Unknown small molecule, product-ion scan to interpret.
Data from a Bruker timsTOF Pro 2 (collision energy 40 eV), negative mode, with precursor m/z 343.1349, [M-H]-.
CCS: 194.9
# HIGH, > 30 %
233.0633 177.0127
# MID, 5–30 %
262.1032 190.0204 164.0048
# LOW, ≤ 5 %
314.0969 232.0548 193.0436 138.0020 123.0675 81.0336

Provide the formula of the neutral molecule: C16H20N6OS
Functional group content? tertiary amine; benzene ring; piperazine; thiazole
Enter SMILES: O(CC)c1ccc2nc(N3CCN(Cc4nc[nH]n4)CC3)sc2c1
